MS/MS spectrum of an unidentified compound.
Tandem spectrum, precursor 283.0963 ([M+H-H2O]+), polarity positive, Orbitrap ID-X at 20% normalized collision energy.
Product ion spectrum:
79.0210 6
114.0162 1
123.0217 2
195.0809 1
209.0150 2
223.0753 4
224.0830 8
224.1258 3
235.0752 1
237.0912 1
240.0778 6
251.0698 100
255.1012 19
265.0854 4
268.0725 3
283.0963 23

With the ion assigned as [M+H-H2O]+, the free molecule has mass 283.0963 + 17.0033 = 300.0996.
Q: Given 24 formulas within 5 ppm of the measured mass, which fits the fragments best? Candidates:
C15H18F2O2S +0.1 ppm, 85%
C17H16O5 -0.6 ppm, 90%
C8H18FN4O5P -1.0 ppm, 90%
C9H20N2O7S +1.6 ppm, 81%
C9H18ClFN4O4 -1.6 ppm, 91%
Rather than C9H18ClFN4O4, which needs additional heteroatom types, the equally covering C17H16O5 is selected (-0.6 ppm, RDBE 10).
Taking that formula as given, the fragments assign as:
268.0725 C16H12O4+, loss of a methyl radical (CH3)
265.0854 C17H13O3+, loss of water (H2O)
255.1012 C16H15O3+, loss of carbon monoxide (CO)
251.0698 C16H11O3+, loss of methanol (CH4O)
240.0778 C15H12O3+, loss of C2H3O
224.0830 C15H12O2+, loss of C2H3O2
223.0753 C15H11O2+, loss of C2H4O2
Matched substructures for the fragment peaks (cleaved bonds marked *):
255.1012 *c1ccccc1C(*)C(O)c1cccc(OC)c1OC
240.0778 *c1cccc(C(O)C2OC(=O)c3ccccc32)c1*
Identified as COc1cccc(C(O)C2OC(=O)c3ccccc32)c1OC (molecular formula C17H16O5).
